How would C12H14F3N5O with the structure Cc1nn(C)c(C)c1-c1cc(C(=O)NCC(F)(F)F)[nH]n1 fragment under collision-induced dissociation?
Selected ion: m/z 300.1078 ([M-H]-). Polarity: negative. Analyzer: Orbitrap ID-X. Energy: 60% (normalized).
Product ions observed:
mz:
126.0230,50.0031,224.0572,169.0640,160.0749,175.0984,105.0090,75.9999,151.0182,40.0188,113.0152,58.0094,171.0432,134.0719,93.0453,119.0484
RelativeIntensity:
100.0,79.6,71.4,68.2,45.1,41.8,40.6,38.3,30.9,29.7,24.5,18.4,17.5,17.2,16.7,14.9
ion:
-,C3N-,-,-,C8H8N4-,C9H11N4-,C5HN2O-,C2F2N-,-,C2H2N-,-,C2HFN-,-,-,C5H5N2-,-
